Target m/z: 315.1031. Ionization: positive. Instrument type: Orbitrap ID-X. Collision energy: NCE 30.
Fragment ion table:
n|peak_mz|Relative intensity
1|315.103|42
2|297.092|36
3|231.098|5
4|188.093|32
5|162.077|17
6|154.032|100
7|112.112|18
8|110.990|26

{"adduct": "[M+H]+", "neutral_losses": "H2O (water) to 297.092", "formula": "C15H20Cl2N2O", "smiles": "CCN1CCCC1CNC(=O)Cc1c(Cl)cccc1Cl"}
